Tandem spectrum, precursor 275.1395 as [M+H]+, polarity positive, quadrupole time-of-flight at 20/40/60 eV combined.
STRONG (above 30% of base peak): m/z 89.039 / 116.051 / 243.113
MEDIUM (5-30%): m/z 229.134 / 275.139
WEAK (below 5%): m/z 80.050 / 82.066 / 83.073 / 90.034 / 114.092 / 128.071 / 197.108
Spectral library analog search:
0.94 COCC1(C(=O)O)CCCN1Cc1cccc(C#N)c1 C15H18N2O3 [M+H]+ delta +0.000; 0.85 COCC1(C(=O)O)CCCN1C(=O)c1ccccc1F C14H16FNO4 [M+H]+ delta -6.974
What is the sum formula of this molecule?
C15H18N2O3
Write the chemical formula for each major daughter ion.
243.113 C14H15N2O2+; 116.051 C8H6N+; 89.039 C7H5+
Resolved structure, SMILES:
COCC1(C(=O)O)CCCN1Cc1ccc(C#N)cc1
